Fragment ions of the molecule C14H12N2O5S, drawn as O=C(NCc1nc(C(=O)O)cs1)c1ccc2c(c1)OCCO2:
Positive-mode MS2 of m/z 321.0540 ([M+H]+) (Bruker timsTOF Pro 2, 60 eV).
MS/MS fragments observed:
107.0140 : 1000
135.0461 : 235
163.0394 : 592
Ion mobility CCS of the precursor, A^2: 239.4
